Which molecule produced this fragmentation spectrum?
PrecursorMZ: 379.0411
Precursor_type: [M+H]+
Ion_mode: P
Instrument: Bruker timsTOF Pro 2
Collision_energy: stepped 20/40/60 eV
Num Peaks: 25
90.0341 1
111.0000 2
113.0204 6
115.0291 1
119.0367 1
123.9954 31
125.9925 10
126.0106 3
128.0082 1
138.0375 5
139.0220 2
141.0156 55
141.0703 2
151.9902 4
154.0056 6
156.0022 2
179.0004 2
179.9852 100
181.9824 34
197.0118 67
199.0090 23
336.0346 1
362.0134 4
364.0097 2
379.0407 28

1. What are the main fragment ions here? 362.0134 C16H7ClF2N3O3+; 179.9852 C8H3ClNO2+; 154.0056 C7H5ClNO+; 126.0106 C6H5ClN+; 113.0204 C6H3F2+
2. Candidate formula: C16H9ClF2N4O3
3. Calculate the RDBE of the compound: 13
4. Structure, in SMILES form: NC(=O)c1ccc(NC(=O)c2noc(-c3cc(F)ccc3F)n2)cc1Cl
